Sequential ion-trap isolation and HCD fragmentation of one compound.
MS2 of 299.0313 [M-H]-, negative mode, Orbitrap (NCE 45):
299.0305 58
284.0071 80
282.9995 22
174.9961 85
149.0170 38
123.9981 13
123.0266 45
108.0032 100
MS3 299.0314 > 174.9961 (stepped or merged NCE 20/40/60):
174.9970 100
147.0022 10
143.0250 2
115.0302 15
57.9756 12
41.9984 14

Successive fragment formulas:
C15H11N2OS2- -(C7H8S)-> C8H3N2OS-
formula	C15H12N2OS2
smiles	c1ccc(SC)cc1C(=O)Nc1ccc2scnc2c1
